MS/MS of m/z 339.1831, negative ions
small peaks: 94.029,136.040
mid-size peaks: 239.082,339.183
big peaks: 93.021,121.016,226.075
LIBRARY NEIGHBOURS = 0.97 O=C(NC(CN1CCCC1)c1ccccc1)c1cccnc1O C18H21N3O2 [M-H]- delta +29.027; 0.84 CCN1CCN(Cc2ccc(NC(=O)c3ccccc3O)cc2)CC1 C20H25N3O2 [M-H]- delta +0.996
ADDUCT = [M-H]-
CANDIDATE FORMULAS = C19H24N4O2 (+1.3 ppm), C18H29ClN2O2 (-4.1 ppm), C14H24F4N4O (+5.2 ppm), C12H29FN6S2 (+7.2 ppm); 38 CHNOPSFCl formulas within 10 ppm
FORMULA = C19H24N4O2
FRAGMENTS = 239.082 C14H11N2O2-; 226.075 C13H10N2O2-; 94.029 C5H4NO-
RDBE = 10
NAME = 2-hydroxy-N-[2-(4-methylpiperazin-1-yl)-1-phenylethyl]pyridine-3-carboxamide
SMILES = CN1CCN(CC(NC(=O)c2cccnc2O)c2ccccc2)CC1
INSTRUMENT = Bruker timsTOF Pro 2
COLLISION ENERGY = 40 eV
CCS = 200.2
